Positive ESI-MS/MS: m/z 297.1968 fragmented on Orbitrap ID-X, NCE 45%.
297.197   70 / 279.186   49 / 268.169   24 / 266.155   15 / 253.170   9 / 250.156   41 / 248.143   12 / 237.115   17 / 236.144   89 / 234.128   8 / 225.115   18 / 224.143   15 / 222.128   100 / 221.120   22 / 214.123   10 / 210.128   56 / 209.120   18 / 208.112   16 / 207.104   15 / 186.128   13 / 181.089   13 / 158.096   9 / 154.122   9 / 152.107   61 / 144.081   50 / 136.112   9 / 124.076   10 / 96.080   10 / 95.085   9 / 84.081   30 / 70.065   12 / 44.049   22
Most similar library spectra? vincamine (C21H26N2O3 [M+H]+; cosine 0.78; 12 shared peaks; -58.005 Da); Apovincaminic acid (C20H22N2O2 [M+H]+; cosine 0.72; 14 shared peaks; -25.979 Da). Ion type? [M+H]+. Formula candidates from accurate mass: C19H24N2O (+2.2 ppm), C9H25FN8S (-3.9 ppm), C18H29ClO (-3.9 ppm); 8 CHNOPSFCl formulas within 5 ppm. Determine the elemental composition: C19H24N2O. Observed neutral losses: H2O (water) to 279.186. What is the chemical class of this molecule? Eburnan-type alkaloids. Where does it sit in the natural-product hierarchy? Alkaloids; Tryptophan alkaloids; Aspidosperma type. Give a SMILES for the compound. CCC12CCCN3CCc4c(n(c5ccccc45)C(O)C1)C32. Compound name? 14-Isoeburnamine. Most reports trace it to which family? Apocynaceae.
